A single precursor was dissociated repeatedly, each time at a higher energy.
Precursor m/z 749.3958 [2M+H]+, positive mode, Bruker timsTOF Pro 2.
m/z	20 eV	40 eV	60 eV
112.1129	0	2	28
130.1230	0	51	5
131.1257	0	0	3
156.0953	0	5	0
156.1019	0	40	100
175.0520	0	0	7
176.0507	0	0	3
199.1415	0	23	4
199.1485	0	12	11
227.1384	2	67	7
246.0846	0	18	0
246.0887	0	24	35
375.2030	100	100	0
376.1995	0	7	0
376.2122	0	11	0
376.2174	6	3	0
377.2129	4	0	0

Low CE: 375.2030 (C19H27N4O4+) most intense. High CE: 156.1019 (C8H14NO2+) most intense.
FRAGMENTS: 375.2030 C19H27N4O4+, 246.0887 C12H12N3O3+, 156.1019 C8H14NO2+, 130.1230 C7H16NO+, 112.1129 C7H14N+
FORMULA: C19H26N4O4
SMILES: COc1ccccc1-c1noc(C(C)NC(=O)N2CCC(C(C)O)CC2)n1
